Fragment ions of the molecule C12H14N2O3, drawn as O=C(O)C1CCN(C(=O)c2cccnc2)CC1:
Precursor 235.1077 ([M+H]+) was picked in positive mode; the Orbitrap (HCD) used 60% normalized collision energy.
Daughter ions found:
108.0440 999 C6H6NO+
80.0491 602 C5H6N+
82.0647 185 C5H8N+
53.0383 136 C4H5+
96.0440 67 C5H6NO+
78.0334 46 C5H4N+
67.0539 37 C5H7+
128.0702 23 C6H10NO2+
